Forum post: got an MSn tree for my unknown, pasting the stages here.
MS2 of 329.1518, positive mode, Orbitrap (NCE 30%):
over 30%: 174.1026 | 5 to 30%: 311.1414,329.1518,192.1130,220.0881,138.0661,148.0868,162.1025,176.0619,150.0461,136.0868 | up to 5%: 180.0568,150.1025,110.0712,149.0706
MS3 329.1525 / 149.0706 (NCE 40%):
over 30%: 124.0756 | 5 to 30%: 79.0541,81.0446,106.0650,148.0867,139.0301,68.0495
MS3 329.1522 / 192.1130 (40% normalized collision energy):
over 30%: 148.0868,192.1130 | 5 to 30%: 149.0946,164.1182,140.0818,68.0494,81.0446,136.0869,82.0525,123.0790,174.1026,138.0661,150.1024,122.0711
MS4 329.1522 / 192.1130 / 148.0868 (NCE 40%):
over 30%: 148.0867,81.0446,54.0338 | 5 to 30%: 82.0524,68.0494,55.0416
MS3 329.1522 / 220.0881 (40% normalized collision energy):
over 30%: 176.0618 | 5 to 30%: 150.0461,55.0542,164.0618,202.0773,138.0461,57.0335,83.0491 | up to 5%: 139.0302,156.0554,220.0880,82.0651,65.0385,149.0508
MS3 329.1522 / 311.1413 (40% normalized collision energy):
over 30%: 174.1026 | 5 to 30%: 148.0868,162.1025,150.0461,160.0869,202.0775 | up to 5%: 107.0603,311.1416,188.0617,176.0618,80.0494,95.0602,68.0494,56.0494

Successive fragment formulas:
C16H18FN6O+, minus C8H9FN4 gives C8H9N2O+
C16H18FN6O+, minus C6H4FN3 gives C10H14N3O+, minus C2H4O gives C8H10N3+
C16H18FN6O+, minus C5H7N3 gives C11H11FN3O+
C16H18FN6O+, minus H2O gives C16H16FN6+
1. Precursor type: [M+H]+
2. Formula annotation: C16H17FN6O
3. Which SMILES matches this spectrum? N#Cc1cnc(NCC2CCC(c3nc(C4CC4)n[nH]3)O2)c(F)c1
